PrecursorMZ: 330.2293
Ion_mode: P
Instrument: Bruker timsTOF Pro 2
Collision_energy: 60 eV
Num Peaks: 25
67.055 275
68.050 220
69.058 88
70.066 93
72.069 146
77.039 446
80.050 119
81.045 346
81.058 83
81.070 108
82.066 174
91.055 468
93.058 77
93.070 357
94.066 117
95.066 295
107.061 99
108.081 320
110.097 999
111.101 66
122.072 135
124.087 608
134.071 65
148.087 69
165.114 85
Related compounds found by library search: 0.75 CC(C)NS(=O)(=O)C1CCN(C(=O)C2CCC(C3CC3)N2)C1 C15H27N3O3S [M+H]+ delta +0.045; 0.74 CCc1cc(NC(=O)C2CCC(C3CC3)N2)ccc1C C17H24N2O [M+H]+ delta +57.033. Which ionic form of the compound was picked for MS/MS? [M+H]+. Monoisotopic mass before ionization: 329.2216. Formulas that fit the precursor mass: C18H27N5O (+1.4 ppm), C15H28FN5O2 (-2.1 ppm), C18H35NS2 (+2.8 ppm); 11 CHNOPSFCl formulas within 10 ppm. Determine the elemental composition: C18H27N5O. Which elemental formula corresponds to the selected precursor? C18H28N5O+. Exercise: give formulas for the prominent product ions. 124.087 C6H10N3+, 110.097 C7H12N+, 91.055 C7H7+. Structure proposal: CN(Cc1ncccn1)C1CCN(C(=O)C2CCC(C3CC3)N2)C1.
